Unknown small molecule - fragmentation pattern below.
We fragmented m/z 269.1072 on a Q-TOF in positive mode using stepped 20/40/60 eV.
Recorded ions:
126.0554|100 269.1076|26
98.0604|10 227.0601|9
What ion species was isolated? [M+H]+
What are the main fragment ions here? 227.0601 C8H11N4O2S+; 126.0554 C6H8NO2+; 98.0604 C5H8NO+
In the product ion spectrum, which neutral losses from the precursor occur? C3H6 (propene) to 227.0601
Which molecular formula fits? C11H16N4O2S
Which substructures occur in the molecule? imide, thioether
2D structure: CC(C)n1cnnc1SCCN1C(=O)CCC1=O
What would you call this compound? 1-(2-{[4-(propan-2-yl)-4H-1,2,4-triazol-3-yl]sulfanyl}ethyl)pyrrolidine-2,5-dione
